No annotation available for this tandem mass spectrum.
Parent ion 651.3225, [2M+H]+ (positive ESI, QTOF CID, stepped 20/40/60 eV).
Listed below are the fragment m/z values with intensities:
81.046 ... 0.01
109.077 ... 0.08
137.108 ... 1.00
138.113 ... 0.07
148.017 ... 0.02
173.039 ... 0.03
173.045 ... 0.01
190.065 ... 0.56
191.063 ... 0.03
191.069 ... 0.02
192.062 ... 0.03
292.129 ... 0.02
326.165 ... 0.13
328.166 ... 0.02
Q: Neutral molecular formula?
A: C14H23N5O2S
Q: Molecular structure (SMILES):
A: CCC(NS(=O)(=O)c1cn(C(C)C)cn1)c1cnn(CC)c1
